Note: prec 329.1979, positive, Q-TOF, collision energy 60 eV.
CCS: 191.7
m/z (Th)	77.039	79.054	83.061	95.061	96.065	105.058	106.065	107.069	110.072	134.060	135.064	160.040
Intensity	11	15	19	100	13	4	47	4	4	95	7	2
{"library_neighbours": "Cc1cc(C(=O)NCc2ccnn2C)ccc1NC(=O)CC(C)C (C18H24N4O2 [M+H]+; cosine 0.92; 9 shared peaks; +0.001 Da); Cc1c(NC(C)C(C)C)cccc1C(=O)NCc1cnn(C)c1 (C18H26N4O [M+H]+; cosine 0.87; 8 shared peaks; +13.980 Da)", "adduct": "[M+H]+", "candidate_formulas": "C18H24N4O2 (+2.1 ppm), C10H29ClN8S (-5.5 ppm), C17H28O6 (+6.2 ppm), C15H30F2O3S (+6.9 ppm), C11H29FN6S2 (+8.3 ppm); 29 CHNOPSFCl formulas within 10 ppm", "formula": "C18H24N4O2", "smiles": "Cc1cc(C(=O)NCc2cncn2C)ccc1NC(=O)CC(C)C"}
